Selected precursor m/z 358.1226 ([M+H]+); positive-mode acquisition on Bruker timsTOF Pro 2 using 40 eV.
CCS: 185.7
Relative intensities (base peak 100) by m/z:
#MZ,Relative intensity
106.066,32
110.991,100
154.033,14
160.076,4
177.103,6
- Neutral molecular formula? C18H19N3O3S
- Functional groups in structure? amide, lactam, benzene ring, thiophene
- Structure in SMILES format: CC(NC(=O)c1cccs1)C(=O)NC1CCN(c2ccccc2)C1=O
